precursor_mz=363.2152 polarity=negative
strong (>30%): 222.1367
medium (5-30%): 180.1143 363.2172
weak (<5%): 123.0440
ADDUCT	[M-H]-
NEUTRAL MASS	364.2223
FORMULA	C17H28N6O3
GROUPS	tertiary amine, urea, pyrrolidine, pyrimidine
SMILES	CN(Cc1cc(=O)[nH]c(N)n1)C1CCN(C(=O)NCC2CCCCO2)C1
INSTRUMENT	Bruker timsTOF Pro 2
COLLISION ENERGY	stepped 20/40/60 eV
CCS	186.6
